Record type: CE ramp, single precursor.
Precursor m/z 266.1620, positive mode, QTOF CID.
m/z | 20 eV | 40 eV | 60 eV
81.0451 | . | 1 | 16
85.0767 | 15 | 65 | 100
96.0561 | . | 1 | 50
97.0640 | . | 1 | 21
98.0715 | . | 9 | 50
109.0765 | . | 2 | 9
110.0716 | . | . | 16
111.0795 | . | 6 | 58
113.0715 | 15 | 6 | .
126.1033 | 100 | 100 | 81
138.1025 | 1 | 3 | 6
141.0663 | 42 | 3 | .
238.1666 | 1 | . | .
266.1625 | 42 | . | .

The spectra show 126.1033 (C6H12N3+) as the strongest signal at low energy, with 85.0767 (C4H9N2+) taking its place at high energy.
- What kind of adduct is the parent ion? [M+H]+
- Provide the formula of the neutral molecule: C12H19N5O2
- Any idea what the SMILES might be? CCc1cc(NC(=O)CN2CCNCC2=O)n(C)n1
